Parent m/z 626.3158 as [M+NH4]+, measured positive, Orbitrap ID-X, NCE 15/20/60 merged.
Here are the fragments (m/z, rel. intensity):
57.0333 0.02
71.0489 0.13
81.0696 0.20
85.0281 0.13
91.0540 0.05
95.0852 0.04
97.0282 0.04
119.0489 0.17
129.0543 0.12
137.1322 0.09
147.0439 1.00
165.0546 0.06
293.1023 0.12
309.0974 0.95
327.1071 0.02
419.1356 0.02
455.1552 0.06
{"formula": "C31H44O12", "smiles": "CC(C)=CCCC(C)=CCOC1OC(CO)C(OC(=O)C=Cc2ccc(O)cc2)C(OC2OC(C)C(O)C(O)C2O)C1O", "name": "ligurobustoside C", "reported_from": "Ligustrum robustum, Ligustrum pricei"}
